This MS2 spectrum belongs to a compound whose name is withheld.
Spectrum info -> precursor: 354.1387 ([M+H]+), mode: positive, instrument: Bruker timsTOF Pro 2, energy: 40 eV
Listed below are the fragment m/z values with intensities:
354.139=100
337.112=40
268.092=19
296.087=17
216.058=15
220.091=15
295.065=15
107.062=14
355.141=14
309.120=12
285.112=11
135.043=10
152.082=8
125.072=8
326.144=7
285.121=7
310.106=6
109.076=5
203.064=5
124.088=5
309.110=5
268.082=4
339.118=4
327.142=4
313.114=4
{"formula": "C18H19N5OS", "smiles": "Cc1nc(O)c2c(n1)CN(c1ncnc3sc4c(c13)CCC(C)C4)C2"}
